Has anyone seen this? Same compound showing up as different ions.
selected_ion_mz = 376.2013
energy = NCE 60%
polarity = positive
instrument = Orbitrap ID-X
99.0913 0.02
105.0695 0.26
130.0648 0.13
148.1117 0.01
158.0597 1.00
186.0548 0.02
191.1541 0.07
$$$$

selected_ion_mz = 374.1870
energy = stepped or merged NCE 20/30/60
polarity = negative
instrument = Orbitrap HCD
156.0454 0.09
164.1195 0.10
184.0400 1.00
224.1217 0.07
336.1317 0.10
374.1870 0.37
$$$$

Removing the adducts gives 375.1940 from 376.2013 as [M+H]+; 375.1943 from 374.1870 as [M-H]-.
- Which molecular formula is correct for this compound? C23H25N3O2
- Fragmentation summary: from the [M+H]+ precursor, 191.1541 C12H19N2+; 158.0597 C10H8NO+; 130.0648 C9H8N+; 105.0695 C8H9+
- What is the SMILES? O=C(Cc1cc2ccccc2[nH]c1=O)N1CCN(CCc2ccccc2)CC1
